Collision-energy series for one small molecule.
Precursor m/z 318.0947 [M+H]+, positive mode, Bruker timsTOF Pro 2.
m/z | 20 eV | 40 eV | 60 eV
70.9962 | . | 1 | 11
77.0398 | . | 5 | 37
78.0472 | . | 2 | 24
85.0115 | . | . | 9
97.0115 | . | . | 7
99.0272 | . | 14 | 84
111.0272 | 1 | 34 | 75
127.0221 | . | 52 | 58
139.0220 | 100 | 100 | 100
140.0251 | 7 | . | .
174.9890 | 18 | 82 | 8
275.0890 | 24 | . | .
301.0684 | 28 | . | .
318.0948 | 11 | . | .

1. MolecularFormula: C12H19N3O3S2
2. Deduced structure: Cc1cc(C)c(S(=O)(=O)N2CCCN(C(N)=O)CC2)s1
